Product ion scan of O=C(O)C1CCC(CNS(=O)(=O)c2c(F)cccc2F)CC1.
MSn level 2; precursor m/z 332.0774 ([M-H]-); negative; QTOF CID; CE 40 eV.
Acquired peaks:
73.009:40[C6H-] 75.023:28[C6H3-] 77.966:322[NO2S-] 93.015:586[C6H2F-] 95.030:324[C6H4F-] 104.014:29 113.021:806[C6H3F2-] 152.072:38 154.088:72[C8H12NO2-] 158.992:109[C6H4FO2S-] 171.987:999[C6H3FNO2S-] 191.994:172[C6H4F2NO2S-] 218.049:113[C8H12NO4S-]
Collision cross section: 174.4
